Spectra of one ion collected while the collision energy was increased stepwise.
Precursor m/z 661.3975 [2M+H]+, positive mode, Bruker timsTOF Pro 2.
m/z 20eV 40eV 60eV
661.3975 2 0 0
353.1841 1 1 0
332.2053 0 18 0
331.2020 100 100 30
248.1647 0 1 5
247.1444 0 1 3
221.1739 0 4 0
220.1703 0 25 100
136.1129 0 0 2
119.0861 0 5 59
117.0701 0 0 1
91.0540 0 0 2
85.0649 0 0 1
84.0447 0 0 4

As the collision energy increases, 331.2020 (C19H27N2O3+) gives way to 220.1703 (C14H22NO+) as the dominant ion.
fragments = 331.2020 C19H27N2O3+; 220.1703 C14H22NO+; 119.0861 C9H11+
formula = C19H26N2O3
smiles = Cc1ccc(CCN(CC2CCCO2)C(=O)C2CCC(=O)N2)cc1
name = N-[2-(4-methylphenyl)ethyl]-5-oxo-N-[(oxolan-2-yl)methyl]pyrrolidine-2-carboxamide
